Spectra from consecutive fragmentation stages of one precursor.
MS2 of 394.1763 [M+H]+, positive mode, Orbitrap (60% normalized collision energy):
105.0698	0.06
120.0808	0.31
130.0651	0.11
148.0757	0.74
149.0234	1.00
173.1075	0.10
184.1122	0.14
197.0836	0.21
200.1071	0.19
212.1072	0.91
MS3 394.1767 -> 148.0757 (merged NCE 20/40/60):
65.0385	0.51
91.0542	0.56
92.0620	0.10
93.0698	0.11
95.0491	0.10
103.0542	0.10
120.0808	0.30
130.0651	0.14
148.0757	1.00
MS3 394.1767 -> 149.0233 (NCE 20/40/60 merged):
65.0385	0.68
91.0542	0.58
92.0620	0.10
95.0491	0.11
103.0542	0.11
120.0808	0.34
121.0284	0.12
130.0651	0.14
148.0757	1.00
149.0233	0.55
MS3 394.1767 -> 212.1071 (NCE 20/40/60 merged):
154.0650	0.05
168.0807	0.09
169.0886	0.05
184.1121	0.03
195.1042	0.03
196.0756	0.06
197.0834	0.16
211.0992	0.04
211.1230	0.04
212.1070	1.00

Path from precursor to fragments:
C22H24N3O4+ -(C13H14N2O3)-> C9H10NO+
C22H24N3O4+ -(C14H19N3O)-> C8H5O3+
C22H24N3O4+ -(C8H10N2O3)-> C14H14NO+
1. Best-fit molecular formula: C22H23N3O4
2. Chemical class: Piperidines / N-acylpiperidines
3. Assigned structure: Cc1ccc2c(c1)C(=O)NC1(CCN(C(=O)c3ccc4c(c3)OCO4)CC1)N2C
